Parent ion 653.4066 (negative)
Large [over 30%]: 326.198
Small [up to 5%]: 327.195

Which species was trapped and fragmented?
[2M-H]-
Mass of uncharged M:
327.2059
Formula:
C18H25N5O
The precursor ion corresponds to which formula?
C36H49N10O2-
Fragment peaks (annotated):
326.198 C18H24N5O-
Which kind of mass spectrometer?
Bruker timsTOF Pro 2
Collision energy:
40 eV
Collision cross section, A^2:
266.7
